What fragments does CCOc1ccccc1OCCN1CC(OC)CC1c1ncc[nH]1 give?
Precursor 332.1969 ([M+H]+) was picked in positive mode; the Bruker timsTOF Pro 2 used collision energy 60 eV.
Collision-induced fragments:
94.0658 [1000] = C6H8N+
96.0816 [706] = C6H10N+
121.0291 [267] = C7H5O2+
137.0605 [230] = C8H9O2+
78.0344 [157] = C5H4N+
93.0579 [153] = C6H7N+
91.0546 [149] = C7H7+
68.0501 [130] = C4H6N+
108.0814 [126] = C7H10N+
109.0289 [118] = C6H5O2+
136.0524 [99] = C6H6N3O+
77.0394 [97] = C6H5+
